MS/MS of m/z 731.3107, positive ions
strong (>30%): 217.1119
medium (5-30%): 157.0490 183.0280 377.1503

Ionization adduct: [2M+Na]+
Monoisotopic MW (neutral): 354.1604
Molecular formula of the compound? C18H19FN6O
Write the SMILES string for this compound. O=C(Nc1nc2ccccn2n1)NC1CCCN(c2ccccc2F)C1
MS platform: Bruker timsTOF Pro 2
Energy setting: 60 eV
CCS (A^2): 277.9
